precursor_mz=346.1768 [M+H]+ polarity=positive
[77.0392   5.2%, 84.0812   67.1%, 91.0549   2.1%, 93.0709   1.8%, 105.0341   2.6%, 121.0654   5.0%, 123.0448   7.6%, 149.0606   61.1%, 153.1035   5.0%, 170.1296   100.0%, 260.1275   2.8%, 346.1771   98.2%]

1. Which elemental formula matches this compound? C18H23N3O4
2. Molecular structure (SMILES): c12cc(CC(=O)N3CCCC(N4CCNC4=O)C3)ccc1OCCO2
3. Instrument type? Bruker timsTOF Pro 2
4. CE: 20/40/60 eV combined
5. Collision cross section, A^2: 174.9
